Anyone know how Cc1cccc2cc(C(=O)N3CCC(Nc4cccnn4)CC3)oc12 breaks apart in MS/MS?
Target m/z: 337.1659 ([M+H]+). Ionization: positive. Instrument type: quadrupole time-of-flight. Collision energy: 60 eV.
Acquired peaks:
strong (>30%): 103.055 159.045
medium (5-30%): 77.039 96.057
